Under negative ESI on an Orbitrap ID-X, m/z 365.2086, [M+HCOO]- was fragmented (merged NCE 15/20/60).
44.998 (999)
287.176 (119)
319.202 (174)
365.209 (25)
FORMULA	C18H28N2O3
FRAGMENTS	319.202 C18H27N2O3-, 287.176 C17H23N2O2-
RDBE	6
GROUPS	amide, alcohol, methoxy, secondary amine, benzene ring, pyrrolidine
SMILES	COC(C1CCCN1)C(C)C(=O)NC(C)C(O)c1ccccc1
NAME	Dap-NE
